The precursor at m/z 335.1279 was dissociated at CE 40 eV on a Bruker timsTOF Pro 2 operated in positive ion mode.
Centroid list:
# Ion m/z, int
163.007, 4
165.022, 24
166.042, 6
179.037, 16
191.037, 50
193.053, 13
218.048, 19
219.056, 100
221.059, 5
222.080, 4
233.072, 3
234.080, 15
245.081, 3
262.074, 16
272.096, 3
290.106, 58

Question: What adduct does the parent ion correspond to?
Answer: [M+H]+
Question: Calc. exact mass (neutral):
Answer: 334.1197
Question: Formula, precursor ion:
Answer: C16H20ClN4O2+
Question: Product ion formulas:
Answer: 290.106 C15H17ClN3O+; 262.074 C13H13ClN3O+; 234.080 C12H13ClN3+; 218.048 C11H9ClN3+; 193.053 C10H10ClN2+; 191.037 C10H8ClN2+; 179.037 C9H8ClN2+; 165.022 C8H6ClN2+
Question: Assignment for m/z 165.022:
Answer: C8H6ClN2+
Question: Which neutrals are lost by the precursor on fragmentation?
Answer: CH3NO (formamide (or NH3 + CO)) to 290.106
Question: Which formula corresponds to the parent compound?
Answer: C16H19ClN4O2
Question: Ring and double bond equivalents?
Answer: 9
Question: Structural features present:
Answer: amide; tertiary amine; aniline nitrogen; nitrile; benzene ring; piperazine; aryl chloride
Question: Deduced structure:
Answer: N#Cc1c(Cl)cccc1N1CCN(C2(C(N)=O)CCOC2)CC1
